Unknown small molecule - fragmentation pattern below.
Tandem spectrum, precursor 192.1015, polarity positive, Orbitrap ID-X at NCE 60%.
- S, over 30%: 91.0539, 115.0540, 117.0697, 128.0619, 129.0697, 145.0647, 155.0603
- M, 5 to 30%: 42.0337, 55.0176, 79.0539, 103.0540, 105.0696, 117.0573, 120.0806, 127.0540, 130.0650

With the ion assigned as [M+H]+, the free molecule has mass 192.1015 - 1.0073 = 191.0942.
The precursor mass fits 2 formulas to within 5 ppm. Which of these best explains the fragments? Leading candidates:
C11H13NO2 -2.1 ppm, 91%
C6H14ClN5 +2.4 ppm, 1%
Evidence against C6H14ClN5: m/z 117.0697 is matched only by C9H9+ from C11H13NO2.
Top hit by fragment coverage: C11H13NO2 [-2.1 ppm, RDBE 6]
Taking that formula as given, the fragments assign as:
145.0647 C10H9O+, loss of CH5NO
129.0697 C10H9+, loss of CH5NO2
128.0619 C10H8+, loss of CH6NO2
117.0697 C9H9+, loss of C2H5NO2
115.0540 C9H7+, loss of C2H7NO2
105.0696 C8H9+, loss of C3H5NO2
103.0540 C8H7+, loss of C3H7NO2
91.0539 C7H7+, loss of C4H7NO2; benzyl/tropylium
55.0176 C3H3O+, loss of C8H11NO
Correct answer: O=C(O)C1CNCC1c1ccccc1 with formula C11H13NO2
Record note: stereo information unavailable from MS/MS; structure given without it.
